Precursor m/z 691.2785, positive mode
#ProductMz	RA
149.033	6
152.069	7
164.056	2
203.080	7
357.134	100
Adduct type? [2M+Na]+. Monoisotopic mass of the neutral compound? 334.1441. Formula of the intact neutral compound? C16H19FN4O3. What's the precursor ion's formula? C32H38F2N8NaO6+. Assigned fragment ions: 357.134 C16H19FN4NaO3+. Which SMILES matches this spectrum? COC1CC(CO)N(C(=O)c2cn(Cc3cccc(F)c3)nn2)C1. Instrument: Bruker timsTOF Pro 2. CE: 60 eV. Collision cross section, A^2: 257.0.
